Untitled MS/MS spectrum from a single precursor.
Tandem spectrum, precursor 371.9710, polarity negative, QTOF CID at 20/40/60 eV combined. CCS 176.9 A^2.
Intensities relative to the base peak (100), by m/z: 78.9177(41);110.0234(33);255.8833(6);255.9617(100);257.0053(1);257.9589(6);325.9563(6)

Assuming [M+HCOO]-, subtracting the adduct gives 371.9710 - 44.9982 = 326.9728 Da for the neutral.
Allowing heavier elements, C10H9BrF3NO3 fits at +3.1 ppm (RDBE 5).
Interpretation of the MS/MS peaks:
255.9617 C9H7BrNO3-, loss of C2H3F3O2
110.0234 C3H3F3N-, loss of C8H7BrO5
78.9177 Br-, loss of C11H10F3NO5; bromide
Annotated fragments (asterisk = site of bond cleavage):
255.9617 *C1(O)CCN(C(=O)c2ccc(Br)o2)C1
ID: O=C(c1ccc(Br)o1)N1CCC(O)(C(F)(F)F)C1  FORMULA: C10H9BrF3NO3
